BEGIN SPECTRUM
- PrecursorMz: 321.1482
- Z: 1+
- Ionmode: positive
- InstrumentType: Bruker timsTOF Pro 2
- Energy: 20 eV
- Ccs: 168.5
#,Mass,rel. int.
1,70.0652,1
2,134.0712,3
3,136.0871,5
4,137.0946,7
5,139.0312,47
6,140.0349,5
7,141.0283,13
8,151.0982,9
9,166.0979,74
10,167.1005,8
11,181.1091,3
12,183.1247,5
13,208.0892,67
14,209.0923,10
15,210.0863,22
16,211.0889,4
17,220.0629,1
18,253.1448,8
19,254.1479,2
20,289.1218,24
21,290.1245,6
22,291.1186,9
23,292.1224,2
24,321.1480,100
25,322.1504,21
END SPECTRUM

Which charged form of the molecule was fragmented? [M+H]+
What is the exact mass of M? 320.1404
What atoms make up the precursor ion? C16H22ClN4O+
Identify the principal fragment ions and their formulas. 289.1218 C15H18ClN4+, 208.0892 C12H15ClN+, 166.0979 C8H12N3O+, 151.0982 C7H11N4+, 139.0312 C8H8Cl+
Interpret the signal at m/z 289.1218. C15H18ClN4+
Determine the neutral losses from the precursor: CH4O (methanol) to 289.1218
MolecularFormula: C16H21ClN4O
DBE: 8
Predicted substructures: methoxy, secondary amine, benzene ring, aryl chloride
Proposed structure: COCc1nc2n(n1)CCCC2NCc1ccc(C)c(Cl)c1
